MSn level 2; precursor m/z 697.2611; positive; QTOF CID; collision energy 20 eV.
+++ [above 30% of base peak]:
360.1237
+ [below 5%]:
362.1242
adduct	[2M+Na]+
neutral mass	337.1361
formula	C18H19N5S
precursor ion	C36H38N10NaS2+
